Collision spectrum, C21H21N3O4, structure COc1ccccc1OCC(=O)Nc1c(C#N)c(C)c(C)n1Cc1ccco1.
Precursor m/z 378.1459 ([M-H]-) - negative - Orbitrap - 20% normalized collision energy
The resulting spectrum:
# +++, 30-100%
123.044, 214.097, 298.118, 378.144
# ++, 5-30%
97.029, 134.071, 160.050, 174.066, 227.081, 240.113, 254.092
# +, 0-5%
146.071, 156.056, 207.065, 280.107, 297.110
